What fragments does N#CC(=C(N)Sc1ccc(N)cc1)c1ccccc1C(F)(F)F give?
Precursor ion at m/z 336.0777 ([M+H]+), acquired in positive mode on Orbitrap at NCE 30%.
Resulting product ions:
Major (> 30 %): 93.057 [C6H7N+]. Moderate (5–30 %): 94.065 [C6H8N+]; 124.021 [C6H6NS+]; 126.037 [C6H8NS+]; 336.078 [C16H13F3N3S+]. Minor (≤ 5 %): 174.024 [C9H6N2S+]; 216.009 [C9H5F3NS+]; 243.020 [C10H6F3N2S+]; 296.066 [C16H11FN3S+].
